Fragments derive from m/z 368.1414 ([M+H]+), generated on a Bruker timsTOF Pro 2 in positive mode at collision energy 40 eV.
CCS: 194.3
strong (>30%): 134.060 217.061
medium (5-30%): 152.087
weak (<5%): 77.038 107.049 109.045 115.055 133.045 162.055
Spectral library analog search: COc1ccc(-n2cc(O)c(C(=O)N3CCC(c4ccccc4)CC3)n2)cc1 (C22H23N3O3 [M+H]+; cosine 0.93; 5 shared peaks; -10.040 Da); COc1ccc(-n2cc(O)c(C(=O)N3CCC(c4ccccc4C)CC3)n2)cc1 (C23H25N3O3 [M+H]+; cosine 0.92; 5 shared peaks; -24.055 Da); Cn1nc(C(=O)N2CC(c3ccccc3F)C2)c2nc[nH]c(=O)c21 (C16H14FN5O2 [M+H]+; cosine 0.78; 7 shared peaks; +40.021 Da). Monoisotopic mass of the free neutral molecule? 367.1332. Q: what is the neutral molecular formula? C20H18FN3O3. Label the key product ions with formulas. 217.061 C11H9N2O3+; 152.087 C9H11FN+; 115.055 C9H7+; 107.049 C7H7O+. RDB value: 13. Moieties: amide; methoxy; benzene ring; pyrazole; aryl fluoride. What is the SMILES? COc1ccc(-n2cc(O)c(C(=O)NC3(c4cccc(F)c4)CC3)n2)cc1.
